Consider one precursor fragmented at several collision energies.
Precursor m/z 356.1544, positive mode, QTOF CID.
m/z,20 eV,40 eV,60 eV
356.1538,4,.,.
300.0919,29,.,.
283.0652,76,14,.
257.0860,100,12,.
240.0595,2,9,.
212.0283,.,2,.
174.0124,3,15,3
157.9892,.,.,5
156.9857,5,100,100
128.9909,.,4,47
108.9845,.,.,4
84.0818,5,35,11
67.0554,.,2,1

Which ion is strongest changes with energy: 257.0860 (C12H15ClFN2O+) at the low end, 156.9857 (C7H3ClFO+) at the high end.
1. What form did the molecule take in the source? [M+H]+
2. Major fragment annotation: 300.0919 C13H16ClFN3O2+, 283.0652 C13H13ClFN2O2+, 257.0860 C12H15ClFN2O+, 174.0124 C7H6ClFNO+, 156.9857 C7H3ClFO+, 128.9909 C6H3ClF+, 84.0818 C5H10N+
3. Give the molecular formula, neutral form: C17H23ClFN3O2
4. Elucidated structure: C(=O)(NC(C)(C)C)N1CCC(NC(=O)c2ccc(F)c(Cl)c2)CC1
